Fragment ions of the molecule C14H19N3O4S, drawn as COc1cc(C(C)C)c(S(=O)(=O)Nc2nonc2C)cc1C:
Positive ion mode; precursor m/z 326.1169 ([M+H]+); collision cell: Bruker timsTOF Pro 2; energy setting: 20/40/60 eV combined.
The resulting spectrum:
strong (>30%): 135.0808 149.0964 [C10H13O+] 164.1198
medium (5-30%): 77.0393 [C6H5+] 91.0547 [C7H7+] 105.0703 [C8H9+] 117.0703 [C9H9+] 119.0861 [C9H11+] 121.0652 [C8H9O+] 122.0728 163.1120 [C11H15O+] 166.0447 177.0376 [C10H9OS+] 181.0689 [C10H13OS+] 185.0272 [C8H9O3S+] 191.0531 192.0603 209.0632 [C11H13O2S+] 227.0740 [C11H15O3S+] 284.0707 [C11H14N3O4S+]
